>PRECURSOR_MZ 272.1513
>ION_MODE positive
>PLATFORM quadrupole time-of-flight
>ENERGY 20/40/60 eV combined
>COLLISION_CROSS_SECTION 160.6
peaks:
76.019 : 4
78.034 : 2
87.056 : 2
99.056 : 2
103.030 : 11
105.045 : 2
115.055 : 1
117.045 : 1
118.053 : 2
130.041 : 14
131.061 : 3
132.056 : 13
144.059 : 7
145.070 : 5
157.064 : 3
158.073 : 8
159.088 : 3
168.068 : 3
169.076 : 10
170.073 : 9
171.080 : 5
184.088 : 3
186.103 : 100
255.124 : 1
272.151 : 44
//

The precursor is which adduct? [M+H]+
Candidate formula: C14H17N5O
Substructures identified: aniline nitrogen; nitrile; urea; pyridine; piperidine
Title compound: 3-[3-(2-oxoimidazolidin-1-yl)piperidin-1-yl]pyridine-4-carbonitrile
Propose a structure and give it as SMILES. N#Cc1ccncc1N1CCCC(N2CCNC2=O)C1
